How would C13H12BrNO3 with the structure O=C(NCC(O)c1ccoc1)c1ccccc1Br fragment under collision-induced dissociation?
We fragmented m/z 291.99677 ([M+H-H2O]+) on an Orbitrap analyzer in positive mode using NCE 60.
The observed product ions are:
**over 30%** 182.94391 [C7H4BrO+]
**5 to 30%** 94.04094 [C6H6O+] / 172.95953
**up to 5%** 154.94913 [C6H4Br+]
